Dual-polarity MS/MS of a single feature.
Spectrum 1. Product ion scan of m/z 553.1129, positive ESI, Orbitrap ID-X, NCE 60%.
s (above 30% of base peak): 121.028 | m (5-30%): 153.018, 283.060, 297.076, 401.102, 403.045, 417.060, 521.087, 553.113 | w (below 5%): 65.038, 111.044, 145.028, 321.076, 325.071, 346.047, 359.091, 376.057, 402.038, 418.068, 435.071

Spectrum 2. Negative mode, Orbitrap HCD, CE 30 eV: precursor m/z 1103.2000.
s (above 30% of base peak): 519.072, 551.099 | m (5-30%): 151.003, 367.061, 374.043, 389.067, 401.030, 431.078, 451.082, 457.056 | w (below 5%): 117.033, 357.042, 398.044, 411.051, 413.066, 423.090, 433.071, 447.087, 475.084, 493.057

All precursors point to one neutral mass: 552.1056 from 553.1129 as [M+H]+, 552.1036 from 1103.2000 as [2M-H]-.
Q: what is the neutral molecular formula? C31H20O10. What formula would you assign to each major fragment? from the [2M-H]- precursor, 551.099 C31H19O10-; 519.072 C30H15O9-; 457.056 C25H13O9-; 431.078 C24H15O8-; 151.003 C7H3O4-. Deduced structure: COc1ccc(-c2cc(=O)c3c(O)cc(O)cc3o2)cc1-c1c(O)cc(O)c2c(=O)cc(-c3ccc(O)cc3)oc12. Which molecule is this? Bilobetin.
